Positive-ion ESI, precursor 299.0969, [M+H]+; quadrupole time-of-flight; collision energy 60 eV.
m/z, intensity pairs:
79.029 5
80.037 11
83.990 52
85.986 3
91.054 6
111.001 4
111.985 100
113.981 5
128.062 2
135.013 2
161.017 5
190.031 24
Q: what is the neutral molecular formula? C15H14N4OS. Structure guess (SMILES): O=C(Nc1cc(CCc2ccccc2)n[nH]1)c1cscn1.
